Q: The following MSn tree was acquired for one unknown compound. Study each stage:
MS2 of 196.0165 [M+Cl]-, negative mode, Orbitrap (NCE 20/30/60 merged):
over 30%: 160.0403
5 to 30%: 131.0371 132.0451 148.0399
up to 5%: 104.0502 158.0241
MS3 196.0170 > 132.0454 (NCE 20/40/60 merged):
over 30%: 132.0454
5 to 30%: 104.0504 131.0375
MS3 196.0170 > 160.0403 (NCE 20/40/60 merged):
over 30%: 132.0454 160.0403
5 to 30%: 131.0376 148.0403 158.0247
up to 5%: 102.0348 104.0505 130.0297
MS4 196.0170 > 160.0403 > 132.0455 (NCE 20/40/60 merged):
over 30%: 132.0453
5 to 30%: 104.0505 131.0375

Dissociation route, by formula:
C9H7ClNO2- -(CHClO)-> C8H6NO-
C9H7ClNO2- -(ClH)-> C9H6NO2- -(CO)-> C8H6NO-
FORMULA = C9H7NO2
SMILES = O=Cc1c[nH]c2cccc(O)c12
NAME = 4-hydroxy-1H-indole-3-carbaldehyde
REPORTED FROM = Arabidopsis thaliana
